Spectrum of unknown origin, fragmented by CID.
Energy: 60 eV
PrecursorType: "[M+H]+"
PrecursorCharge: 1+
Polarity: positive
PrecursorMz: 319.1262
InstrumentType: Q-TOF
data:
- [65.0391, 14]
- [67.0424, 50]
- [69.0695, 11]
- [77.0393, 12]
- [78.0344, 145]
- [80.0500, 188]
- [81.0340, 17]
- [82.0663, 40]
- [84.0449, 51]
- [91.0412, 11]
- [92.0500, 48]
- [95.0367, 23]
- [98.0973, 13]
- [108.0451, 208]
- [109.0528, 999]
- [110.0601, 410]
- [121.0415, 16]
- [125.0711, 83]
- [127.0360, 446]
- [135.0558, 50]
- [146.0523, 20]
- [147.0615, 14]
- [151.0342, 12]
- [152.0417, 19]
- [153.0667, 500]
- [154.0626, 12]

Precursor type [M+H]+; M(neutral) = 319.1262 - 1.0073 = 318.1189 Da.
Exam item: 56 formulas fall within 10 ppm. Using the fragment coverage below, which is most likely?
C14H17F3N2O3 -0.6 ppm, 100%
C10H16F2N8S +0.8 ppm, 100%
C12H22N4O2S2 +1.6 ppm, 100%
C17H16F2N2O2 +3.0 ppm, 100%
C12H17ClF2N6 +5.6 ppm, 100%
The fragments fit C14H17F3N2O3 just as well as C17H16F2N2O2, but the true formula is C17H16F2N2O2 (+3.0 ppm, RDBE 10).
Annotated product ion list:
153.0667 C7H9N2O2+, loss of C10H8F2
127.0360 C7H5F2+, loss of C10H12N2O2
125.0711 C6H9N2O+, loss of C11H8F2O
110.0601 C6H8NO+, loss of C11H9F2NO
109.0528 C6H7NO+, loss of C11H10F2NO
80.0500 C5H6N+, loss of C12H11F2NO2
78.0344 C5H4N+, loss of C12H13F2NO2
Annotated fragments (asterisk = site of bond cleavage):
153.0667 *NC(=O)c1ccn(C)c(=O)c1
127.0360 *C(*)c1cc(F)ccc1F
110.0601 *c1ccn(C)c(=O)c1
109.0528 *c1ccn(C)c(=O)c1
Everything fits Cn1ccc(C(=O)NC(c2cc(F)ccc2F)C2CC2)cc1=O, a C17H16F2N2O2 molecule.
